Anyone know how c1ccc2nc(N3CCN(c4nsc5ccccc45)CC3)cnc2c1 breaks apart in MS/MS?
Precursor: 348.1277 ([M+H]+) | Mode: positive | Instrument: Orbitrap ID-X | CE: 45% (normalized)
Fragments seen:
#,Ion m/z,RelativeIntensity
1,348.128,97
2,198.103,53
3,177.048,696
4,172.087,999
5,145.076,69
